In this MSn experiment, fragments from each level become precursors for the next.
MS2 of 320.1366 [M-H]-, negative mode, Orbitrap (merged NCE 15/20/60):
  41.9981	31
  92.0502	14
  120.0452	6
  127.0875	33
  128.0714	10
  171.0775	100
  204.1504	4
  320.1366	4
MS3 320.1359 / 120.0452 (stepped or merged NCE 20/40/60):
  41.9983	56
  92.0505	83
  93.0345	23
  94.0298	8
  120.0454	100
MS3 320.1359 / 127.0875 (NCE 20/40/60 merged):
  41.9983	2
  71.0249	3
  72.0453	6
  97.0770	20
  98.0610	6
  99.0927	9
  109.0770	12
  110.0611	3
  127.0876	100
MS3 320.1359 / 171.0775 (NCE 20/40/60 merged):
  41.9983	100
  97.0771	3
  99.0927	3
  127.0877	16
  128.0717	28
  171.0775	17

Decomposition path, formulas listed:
C14H18N5O4-, minus C7H12N4O3 gives C7H6NO-
C14H18N5O4-, minus C8H7N3O3 gives C6H11N2O-
C14H18N5O4-, minus C7H7N3O gives C7H11N2O3-
- Give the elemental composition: C14H19N5O4
- Best-matching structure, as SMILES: [N-]=[N+]=Nc1ccccc1COC(=O)NCCCCC(N)C(=O)O
